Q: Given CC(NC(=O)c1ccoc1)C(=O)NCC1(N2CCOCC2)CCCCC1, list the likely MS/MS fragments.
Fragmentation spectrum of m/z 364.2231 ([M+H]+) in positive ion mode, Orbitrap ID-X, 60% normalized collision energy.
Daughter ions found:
67.0539 : 7 "C5H7+"
70.0648 : 5 "C4H8N+"
88.0753 : 37 "C4H10NO+"
95.0124 : 100 "C5H3O2+"
95.0851 : 53 "C7H11+"
112.1117 : 9 "C7H14N+"
123.0913 : 7 "C7H11N2+"
138.0546 : 17 "C7H8NO2+"
